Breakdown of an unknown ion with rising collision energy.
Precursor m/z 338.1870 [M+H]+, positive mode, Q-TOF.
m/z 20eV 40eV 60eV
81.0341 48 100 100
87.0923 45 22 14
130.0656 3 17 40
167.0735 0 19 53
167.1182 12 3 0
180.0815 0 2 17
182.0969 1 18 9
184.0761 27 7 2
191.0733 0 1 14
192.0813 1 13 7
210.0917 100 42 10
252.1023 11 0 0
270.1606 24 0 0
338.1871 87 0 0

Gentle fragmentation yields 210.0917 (C14H12NO+) as the main ion, while stronger fragmentation makes 81.0341 (C5H5O+) the main ion.
FRAGMENTS	270.1606 C16H20N3O+; 210.0917 C14H12NO+; 184.0761 C12H10NO+; 167.1182 C9H15N2O+; 130.0656 C9H8N+; 87.0923 C4H11N2+; 81.0341 C5H5O+
FORMULA	C20H23N3O2
SMILES	O=C(CCc1c[nH]c2ccccc12)N1CCN(Cc2ccco2)CC1
